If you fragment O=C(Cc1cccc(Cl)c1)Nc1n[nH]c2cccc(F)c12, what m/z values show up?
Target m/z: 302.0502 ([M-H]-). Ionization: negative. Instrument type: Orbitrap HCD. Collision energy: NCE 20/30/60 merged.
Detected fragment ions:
strong (>30%): 302.050 [C15H10ClFN3O-] 176.026 [C8H3FN3O-] 150.047 [C7H5FN3-]
medium (5-30%): 150.995 [C8H4ClO-] 120.025 [C7H3FN-]
weak (<5%): 102.034 [C7H4N-] 95.030
